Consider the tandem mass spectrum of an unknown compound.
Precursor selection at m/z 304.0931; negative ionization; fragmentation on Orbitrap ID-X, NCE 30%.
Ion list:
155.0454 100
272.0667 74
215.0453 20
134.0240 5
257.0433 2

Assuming [M-H]-, subtracting the adduct gives 304.0931 + 1.0073 = 305.1004 Da for the neutral.
5 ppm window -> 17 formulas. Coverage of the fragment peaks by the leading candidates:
C9H16ClN7O3 +0.2 ppm, 100%
C12H17F2N3O2S -1.9 ppm, 100%
C14H15N3O5 -2.6 ppm, 100%
C13H21FNO2PS -3.6 ppm, 100%
Result: C14H15N3O5 (-2.6 ppm, RDBE 9). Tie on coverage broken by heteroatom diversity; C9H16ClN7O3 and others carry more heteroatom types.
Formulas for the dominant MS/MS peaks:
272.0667 C13H10N3O4-, loss of methanol (CH4O)
215.0453 C11H7N2O3-, loss of C3H7NO2
155.0454 C6H7N2O3-, loss of C8H7NO2
134.0240 C7H4NO2-, loss of C7H10N2O3
All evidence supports C14H15N3O5 with the connectivity COC(=O)Nc1cccc(Oc2cc(=O)n(C)c(=O)n2C)c1.
